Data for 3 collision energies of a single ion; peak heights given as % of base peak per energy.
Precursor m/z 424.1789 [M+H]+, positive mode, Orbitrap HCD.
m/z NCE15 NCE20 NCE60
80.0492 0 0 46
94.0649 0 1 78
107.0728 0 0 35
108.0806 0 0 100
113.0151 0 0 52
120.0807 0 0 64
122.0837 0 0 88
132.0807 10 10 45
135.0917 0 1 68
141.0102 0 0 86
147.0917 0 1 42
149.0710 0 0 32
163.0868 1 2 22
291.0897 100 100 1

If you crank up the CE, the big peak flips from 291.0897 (C15H16ClN2O2+) to 108.0806 (C7H10N+).
FRAGMENTS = 291.0897 C15H16ClN2O2+, 163.0868 C9H11N2O+, 149.0710 C8H9N2O+, 147.0917 C9H11N2+, 141.0102 C7H6ClO+, 135.0917 C8H11N2+, 132.0807 C9H10N+, 122.0837 C7H10N2+
FORMULA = C24H26ClN3O2
SMILES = Cn1cccc1C(CNC(=O)COc1ccc(Cl)cc1)N1CCc2ccccc2C1
